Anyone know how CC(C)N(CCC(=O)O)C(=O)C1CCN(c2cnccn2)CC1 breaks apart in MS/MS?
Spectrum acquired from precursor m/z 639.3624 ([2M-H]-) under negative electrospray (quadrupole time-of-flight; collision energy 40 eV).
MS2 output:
94.0406 3
130.0871 27
247.1561 62
319.1772 100
Collision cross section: 258.8
